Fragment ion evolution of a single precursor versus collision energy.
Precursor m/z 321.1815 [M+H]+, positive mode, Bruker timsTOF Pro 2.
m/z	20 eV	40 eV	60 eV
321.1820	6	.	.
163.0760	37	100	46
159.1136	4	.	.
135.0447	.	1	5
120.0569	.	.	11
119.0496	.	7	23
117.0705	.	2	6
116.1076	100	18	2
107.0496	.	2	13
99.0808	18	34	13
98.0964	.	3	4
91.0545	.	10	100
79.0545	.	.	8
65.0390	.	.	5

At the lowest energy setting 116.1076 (C6H14NO+) is the base peak; at the highest, 91.0545 (C7H7+) is.
{"fragments": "163.0760 C10H11O2+; 120.0569 C8H8O+; 119.0496 C8H7O+; 116.1076 C6H14NO+; 107.0496 C7H7O+; 99.0808 C6H11O+; 91.0545 C7H7+", "formula": "C17H24N2O4", "smiles": "CC(NC(=O)NC(C)C1CCCO1)c1ccc2c(c1)OCCO2"}
